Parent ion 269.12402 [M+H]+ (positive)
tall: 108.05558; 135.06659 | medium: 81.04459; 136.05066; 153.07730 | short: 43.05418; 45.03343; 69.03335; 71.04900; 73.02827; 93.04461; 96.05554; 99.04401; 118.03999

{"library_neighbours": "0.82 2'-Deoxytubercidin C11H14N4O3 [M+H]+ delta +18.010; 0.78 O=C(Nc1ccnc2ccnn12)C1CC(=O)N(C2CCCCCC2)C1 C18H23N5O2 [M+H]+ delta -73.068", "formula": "C11H16N4O4", "fragments": "153.07730 C6H9N4O+; 136.05066 C6H6N3O+; 135.06659 C6H7N4+; 108.05558 C5H6N3+; 81.04459 C4H5N2+", "smiles": "OCC1OC(n2cnc3c2NC=NCC3O)CC1O", "name": "pentostatin", "instrument": "Orbitrap ID-X", "collision_energy": "NCE 60%"}
